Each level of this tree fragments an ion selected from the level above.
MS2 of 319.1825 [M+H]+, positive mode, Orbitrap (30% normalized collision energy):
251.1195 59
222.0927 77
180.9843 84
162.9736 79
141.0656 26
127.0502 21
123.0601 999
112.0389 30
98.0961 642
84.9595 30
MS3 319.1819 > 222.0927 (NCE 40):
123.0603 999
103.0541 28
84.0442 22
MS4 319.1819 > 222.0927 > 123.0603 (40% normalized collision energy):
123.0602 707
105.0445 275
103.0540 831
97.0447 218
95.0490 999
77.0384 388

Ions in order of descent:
C18H24FN2O2+ -(C6H11N)-> C12H13FNO2+ -(C4H5NO2)-> C8H8F+
What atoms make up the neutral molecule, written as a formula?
C18H23FN2O2
SMILES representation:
Cc1cccc(F)c1CNC(=O)C1CC(=O)N(C2CCCC2)C1
